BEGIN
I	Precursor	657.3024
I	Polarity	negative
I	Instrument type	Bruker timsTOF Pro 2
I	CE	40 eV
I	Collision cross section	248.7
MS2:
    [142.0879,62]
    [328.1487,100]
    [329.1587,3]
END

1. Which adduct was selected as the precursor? [2M-H]-
2. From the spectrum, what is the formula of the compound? C15H21F2N3O3
3. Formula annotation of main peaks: 142.0879 C7H12NO2-
4. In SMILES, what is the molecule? Cc1nn(C(F)F)c(C)c1CC(=O)NC1(C(=O)O)CCCCC1
5. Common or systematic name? 1-{2-[1-(difluoromethyl)-3,5-dimethyl-1H-pyrazol-4-yl]acetamido}cyclohexane-1-carboxylic acid
